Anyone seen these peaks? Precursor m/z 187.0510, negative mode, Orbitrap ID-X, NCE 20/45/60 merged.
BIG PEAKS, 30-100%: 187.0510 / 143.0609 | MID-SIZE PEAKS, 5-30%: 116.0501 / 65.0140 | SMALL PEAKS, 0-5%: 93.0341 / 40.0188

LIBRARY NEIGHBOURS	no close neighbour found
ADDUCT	[M-H]-
NEUTRAL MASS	188.0586
FORMULA	C10H8N2O2
FRAGMENTS	143.0609 C9H7N2-; 65.0140 C3HN2-
NEUTRAL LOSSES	CO2 (carbon dioxide) to 143.0609
SMILES	n1c[nH]c(-c2ccc(C(=O)O)cc2)c1
NAME	4-(1H-Imidazol-4-yl)benzoic Acid
